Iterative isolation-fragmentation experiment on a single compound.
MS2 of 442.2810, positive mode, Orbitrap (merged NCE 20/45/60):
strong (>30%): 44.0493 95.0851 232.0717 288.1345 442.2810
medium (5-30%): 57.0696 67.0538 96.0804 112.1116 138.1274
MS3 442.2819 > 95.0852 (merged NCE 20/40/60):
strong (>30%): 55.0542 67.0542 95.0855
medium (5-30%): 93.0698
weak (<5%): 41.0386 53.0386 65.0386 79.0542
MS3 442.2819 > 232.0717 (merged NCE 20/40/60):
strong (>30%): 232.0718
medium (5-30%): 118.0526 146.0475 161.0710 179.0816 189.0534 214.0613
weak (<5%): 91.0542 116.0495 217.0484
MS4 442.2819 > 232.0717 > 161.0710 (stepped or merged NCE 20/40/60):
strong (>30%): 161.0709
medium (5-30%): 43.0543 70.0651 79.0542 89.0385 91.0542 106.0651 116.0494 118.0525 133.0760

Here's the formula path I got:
C24H36N5O3+ -(C17H25N5O3)-> C7H11+
C24H36N5O3+ -(C13H26N2)-> C11H10N3O3+
1. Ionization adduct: [M+H]+
2. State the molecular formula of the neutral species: C24H35N5O3
3. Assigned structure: CC(C)Cn1c(=O)[nH]c(=O)c2c(C(=O)N3CCCC34CCN(C)CC4)cc(C(C)C)nc21
